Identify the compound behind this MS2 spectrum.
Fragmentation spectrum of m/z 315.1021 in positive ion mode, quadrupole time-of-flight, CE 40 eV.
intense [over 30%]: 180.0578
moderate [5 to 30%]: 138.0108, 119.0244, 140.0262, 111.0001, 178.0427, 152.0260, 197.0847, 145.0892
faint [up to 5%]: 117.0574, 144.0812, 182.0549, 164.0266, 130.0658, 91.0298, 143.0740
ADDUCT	[M+H]+
FRAGMENTS	197.0847 C10H14ClN2+; 180.0578 C10H11ClN+; 178.0427 C10H9ClN+; 152.0260 C8H7ClN+; 140.0262 C7H7ClN+; 138.0108 C7H5ClN+; 119.0244 C6H3N2O+; 111.0001 C6H4Cl+
FORMULA	C16H15ClN4O
RDBE	11
GROUPS	amide, aniline nitrogen, nitrile, benzene ring, pyrrolidine, aryl chloride
SMILES	N#Cc1c[nH]c(C(=O)NC2CCN(c3cccc(Cl)c3)C2)c1
